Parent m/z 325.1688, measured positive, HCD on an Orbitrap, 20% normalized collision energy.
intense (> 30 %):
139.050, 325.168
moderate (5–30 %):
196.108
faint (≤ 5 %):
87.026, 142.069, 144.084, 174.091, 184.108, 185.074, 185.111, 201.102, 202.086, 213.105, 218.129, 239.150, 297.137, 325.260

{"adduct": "[M+H]+", "formula": "C15H24N4O2S", "fragments": "213.105 C10H17N2OS+; 196.108 C9H14N3O2+; 139.050 C6H7N2O2+", "name": "1-(3-methoxy-1-methyl-1H-pyrazole-4-carbonyl)-4-(thiolan-3-yl)-1,4-diazepane", "smiles": "COc1nn(C)cc1C(=O)N1CCCN(C2CCSC2)CC1"}
